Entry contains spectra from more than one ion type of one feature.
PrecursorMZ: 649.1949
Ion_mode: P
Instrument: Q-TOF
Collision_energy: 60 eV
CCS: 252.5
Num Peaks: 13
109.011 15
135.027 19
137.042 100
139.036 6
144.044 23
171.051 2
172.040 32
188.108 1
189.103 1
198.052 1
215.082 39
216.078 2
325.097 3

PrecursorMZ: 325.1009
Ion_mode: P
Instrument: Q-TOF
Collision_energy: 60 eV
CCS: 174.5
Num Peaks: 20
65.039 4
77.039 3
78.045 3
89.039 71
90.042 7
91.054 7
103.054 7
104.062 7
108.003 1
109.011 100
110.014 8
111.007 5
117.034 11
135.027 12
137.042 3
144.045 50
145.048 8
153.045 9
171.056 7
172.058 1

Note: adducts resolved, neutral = 324.0938 from 649.1949 as [2M+H]+, 324.0936 from 325.1009 as [M+H]+.
1. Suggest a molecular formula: C18H16N2O2S
2. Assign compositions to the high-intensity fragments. from the [M+H]+ precursor, 171.056 C10H7N2O+; 153.045 C10H5N2+; 144.045 C9H6NO+; 135.027 C8H7S+; 109.011 C6H5S+
3. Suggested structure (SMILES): O=C(NCCSc1ccccc1)c1cc2ccccc2c(=O)[nH]1
